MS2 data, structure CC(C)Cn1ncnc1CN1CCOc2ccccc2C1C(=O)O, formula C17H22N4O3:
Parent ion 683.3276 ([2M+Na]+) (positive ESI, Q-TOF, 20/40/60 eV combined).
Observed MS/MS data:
(148.087,3.1) [C8H10N3+]
(162.093,2.6)
(162.103,2.2) [C9H12N3+]
(170.059,2.3) [C9H9NNaO+]
(184.071,4.8)
(184.074,11.1) [C10H11NNaO+]
(353.159,100.0) [C17H22N4NaO3+]
